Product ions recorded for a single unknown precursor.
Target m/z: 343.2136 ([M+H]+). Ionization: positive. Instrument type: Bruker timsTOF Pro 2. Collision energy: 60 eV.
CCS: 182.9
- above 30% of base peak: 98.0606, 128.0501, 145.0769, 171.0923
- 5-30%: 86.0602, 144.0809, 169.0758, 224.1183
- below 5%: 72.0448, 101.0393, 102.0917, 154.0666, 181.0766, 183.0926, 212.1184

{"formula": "C19H26N4O2", "smiles": "CC(C)(C)C(=O)NCCC(=O)NCCNc1ccc2ccccc2n1"}
